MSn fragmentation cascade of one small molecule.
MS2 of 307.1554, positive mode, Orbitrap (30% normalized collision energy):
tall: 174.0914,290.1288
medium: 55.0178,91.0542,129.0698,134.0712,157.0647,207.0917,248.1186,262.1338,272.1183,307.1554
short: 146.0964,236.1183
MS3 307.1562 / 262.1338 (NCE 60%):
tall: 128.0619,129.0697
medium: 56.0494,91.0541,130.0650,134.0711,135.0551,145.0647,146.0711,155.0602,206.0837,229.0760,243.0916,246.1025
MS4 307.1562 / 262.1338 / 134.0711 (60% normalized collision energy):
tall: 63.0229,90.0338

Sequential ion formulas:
C18H19N4O+, minus CH3NO gives C17H16N3+, minus C10H8 gives C7H8N3+
Identify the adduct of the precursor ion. [M+H]+
What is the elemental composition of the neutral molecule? C18H18N4O
SMILES: N#Cc1cnc(NC2CCC(=O)NC2c2ccccc2)cc1C
